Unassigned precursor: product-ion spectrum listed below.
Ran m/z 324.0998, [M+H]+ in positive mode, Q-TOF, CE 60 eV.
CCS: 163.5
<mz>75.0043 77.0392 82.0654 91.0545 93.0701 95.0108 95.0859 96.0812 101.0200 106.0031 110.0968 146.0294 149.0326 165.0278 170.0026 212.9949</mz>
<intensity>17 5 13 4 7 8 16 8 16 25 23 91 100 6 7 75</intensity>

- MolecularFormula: C12H16F3N3O2S
- What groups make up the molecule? sulfonamide, pyrrolidine, pyrazole, trifluoromethyl
- Proposed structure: Cn1cc(S(=O)(=O)N2CCC3(CCC3)C2)c(C(F)(F)F)n1
